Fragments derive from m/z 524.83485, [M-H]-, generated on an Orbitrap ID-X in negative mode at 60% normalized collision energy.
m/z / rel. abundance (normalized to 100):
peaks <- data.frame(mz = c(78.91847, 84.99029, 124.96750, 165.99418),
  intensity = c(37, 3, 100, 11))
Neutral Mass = 525.8421
Formula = C13H6Br2F6N2O2S
Class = Organoheterocyclic compounds > Azoles > Thiazoles
Smiles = Cc1nc(C(F)(F)F)c(C(=O)Nc2c(Br)cc(OC(F)(F)F)cc2Br)s1
Name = Thifluzamide
